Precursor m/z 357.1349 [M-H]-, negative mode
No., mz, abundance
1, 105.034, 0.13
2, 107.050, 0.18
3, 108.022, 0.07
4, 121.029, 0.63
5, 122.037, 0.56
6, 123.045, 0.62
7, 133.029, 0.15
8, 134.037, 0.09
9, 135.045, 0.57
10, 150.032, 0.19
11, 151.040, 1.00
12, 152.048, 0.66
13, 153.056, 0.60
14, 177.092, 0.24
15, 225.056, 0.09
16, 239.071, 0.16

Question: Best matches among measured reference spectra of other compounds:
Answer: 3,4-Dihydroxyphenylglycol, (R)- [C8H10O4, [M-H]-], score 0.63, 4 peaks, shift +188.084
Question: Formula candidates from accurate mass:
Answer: C13H28ClN2O5P (-0.7 ppm), C20H22O6 (+1.5 ppm), C15H23ClN4O4 (+3.9 ppm), C16H21F3N4S (-4.8 ppm), C14H24F2O8 (-4.9 ppm); 40 CHNOPSFCl formulas within 5 ppm
Question: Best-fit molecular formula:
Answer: C20H22O6
Question: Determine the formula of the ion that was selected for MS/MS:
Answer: C20H21O6-
Question: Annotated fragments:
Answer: 153.056 C8H9O3-; 152.048 C8H8O3-; 151.040 C8H7O3-; 123.045 C7H7O2-; 121.029 C7H5O2-
Question: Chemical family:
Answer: Benzene and substituted derivatives / Diphenylethers
Question: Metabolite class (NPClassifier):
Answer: Polyketides / Diphenyl ethers (DPEs)
Question: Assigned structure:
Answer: CC(C)=CCc1ccc(Oc2c(O)cc(C)cc2CO)c(C(=O)O)c1O
Question: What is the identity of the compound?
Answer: 2-Hydroxy-6-[2-hydroxy-6-(hydroxymethyl)-4-methyl-phenoxy]-3-(3-methylbut-2-enyl)benzoic acid
Question: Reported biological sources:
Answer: Trichoderma harzianum, Talaromyces pinophilus
Question: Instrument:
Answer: Orbitrap ID-X
Question: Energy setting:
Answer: NCE 60%
